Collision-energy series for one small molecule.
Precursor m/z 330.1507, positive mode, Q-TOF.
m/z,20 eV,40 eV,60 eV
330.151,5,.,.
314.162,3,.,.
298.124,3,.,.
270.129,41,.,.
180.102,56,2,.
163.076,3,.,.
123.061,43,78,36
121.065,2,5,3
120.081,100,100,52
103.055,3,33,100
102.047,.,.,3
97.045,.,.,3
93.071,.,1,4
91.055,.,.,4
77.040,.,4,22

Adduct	[M+H]+
Fragments	270.129 C17H17FNO+, 180.102 C10H14NO2+, 123.061 C8H8F+, 120.081 C8H10N+
Formula	C19H20FNO3
Smiles	COC(=O)C(Cc1ccccc1)NC(=O)C(C)c1cccc(F)c1
Name	methyl (2S)-2-[2-(3-fluorophenyl)propanamido]-3-phenylpropanoate
